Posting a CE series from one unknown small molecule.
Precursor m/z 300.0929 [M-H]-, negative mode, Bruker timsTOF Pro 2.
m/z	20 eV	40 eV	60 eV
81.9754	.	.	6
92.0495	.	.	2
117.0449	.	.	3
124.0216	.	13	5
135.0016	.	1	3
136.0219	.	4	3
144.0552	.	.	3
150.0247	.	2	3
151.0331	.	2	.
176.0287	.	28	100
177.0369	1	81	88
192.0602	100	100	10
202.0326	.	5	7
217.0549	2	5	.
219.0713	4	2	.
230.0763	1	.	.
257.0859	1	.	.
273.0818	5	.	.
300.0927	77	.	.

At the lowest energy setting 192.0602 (C9H10N3S-) is the base peak; at the highest, 176.0287 (C8H6N3S-) is.
Fragments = 192.0602 C9H10N3S-, 176.0287 C8H6N3S-
Formula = C14H15N5OS
Smiles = CCc1cc2c(NCc3ccc(=O)[nH]n3)nc(C)nc2s1
